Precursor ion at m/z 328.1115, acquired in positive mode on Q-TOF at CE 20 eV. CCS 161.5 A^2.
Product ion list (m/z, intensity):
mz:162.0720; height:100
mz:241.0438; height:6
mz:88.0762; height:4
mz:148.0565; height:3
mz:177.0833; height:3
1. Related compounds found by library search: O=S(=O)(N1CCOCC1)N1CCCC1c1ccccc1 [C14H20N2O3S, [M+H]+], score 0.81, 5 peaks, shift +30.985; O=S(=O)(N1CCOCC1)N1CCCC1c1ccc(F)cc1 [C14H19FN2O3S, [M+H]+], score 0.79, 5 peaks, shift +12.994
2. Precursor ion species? [M+H]+
3. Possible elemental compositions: C14H18FN3O3S (-3.3 ppm), C9H15F6N3O3 (+7.5 ppm), C15H16F3N3S (+7.7 ppm), C9H18FN5O5S (+9.0 ppm); 57 CHNOPSFCl formulas within 10 ppm
4. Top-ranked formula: C14H18FN3O3S
5. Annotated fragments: 241.0438 C10H10FN2O2S+, 162.0720 C10H9FN+, 148.0565 C9H7FN+, 88.0762 C4H10NO+
6. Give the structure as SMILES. N(CCc1c[nH]c2cc(F)ccc12)S(=O)(=O)N1CCOCC1
